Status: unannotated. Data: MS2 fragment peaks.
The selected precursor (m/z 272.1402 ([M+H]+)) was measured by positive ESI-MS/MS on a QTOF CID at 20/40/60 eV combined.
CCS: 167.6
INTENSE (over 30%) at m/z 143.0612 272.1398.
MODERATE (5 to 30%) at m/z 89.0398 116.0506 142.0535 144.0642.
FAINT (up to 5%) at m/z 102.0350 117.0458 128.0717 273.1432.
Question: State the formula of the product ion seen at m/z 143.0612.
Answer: C9H7N2+
Question: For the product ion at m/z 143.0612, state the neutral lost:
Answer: C6H11NO2
Question: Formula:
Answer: C15H17N3O2
Question: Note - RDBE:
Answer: 9
Question: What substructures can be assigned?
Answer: carboxylic acid; tertiary amine; benzene ring; piperidine
Question: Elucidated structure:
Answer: O=C(O)C1CCCN(Cc2ccc3nccnc3c2)C1
